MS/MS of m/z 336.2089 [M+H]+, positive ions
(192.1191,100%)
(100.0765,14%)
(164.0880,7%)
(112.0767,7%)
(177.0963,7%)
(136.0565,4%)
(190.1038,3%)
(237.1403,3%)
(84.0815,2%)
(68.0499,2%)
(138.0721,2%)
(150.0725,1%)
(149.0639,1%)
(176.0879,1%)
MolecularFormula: C18H26FN3O2. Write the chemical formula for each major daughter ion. 192.1191 C12H15FN+, 177.0963 C11H12FN+, 164.0880 C10H11FN+, 112.0767 C6H10NO+, 100.0765 C5H10NO+. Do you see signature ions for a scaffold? 84.0815 = tetrahydropyridinium (piperidine type). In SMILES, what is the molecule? C(=O)(NC1CCCN(c2ccc(F)cc2C)C1)C1CC(OC)CN1. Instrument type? Bruker timsTOF Pro 2. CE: 40 eV. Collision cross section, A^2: 181.3.
